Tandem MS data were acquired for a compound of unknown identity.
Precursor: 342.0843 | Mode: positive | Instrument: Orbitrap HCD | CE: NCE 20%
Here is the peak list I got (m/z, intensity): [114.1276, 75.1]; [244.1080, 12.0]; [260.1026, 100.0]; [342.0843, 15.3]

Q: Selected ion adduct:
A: [M+Na]+
Q: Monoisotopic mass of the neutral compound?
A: 319.0950
Q: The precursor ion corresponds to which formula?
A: C9H23NNaO7P2+
Q: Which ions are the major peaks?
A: 260.1026 C9H20NNaO4P+, 244.1080 C9H20NNaO3P+, 114.1276 C7H16N+
Q: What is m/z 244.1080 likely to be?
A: C9H20NNaO3P+
Q: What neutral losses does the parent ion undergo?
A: H3O4P (phosphoric acid) to 244.1080
Q: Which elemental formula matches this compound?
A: C9H23NO7P2
Q: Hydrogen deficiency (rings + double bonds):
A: 0
Q: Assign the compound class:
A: Organic acids and derivatives > Organic phosphonic acids and derivatives > Bisphosphonates
Q: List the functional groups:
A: alcohol, tertiary amine
Q: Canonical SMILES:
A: CCCCCN(C)CCC(O)(P(=O)(O)O)P(=O)(O)O
Q: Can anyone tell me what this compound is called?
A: Ibandronic Acid
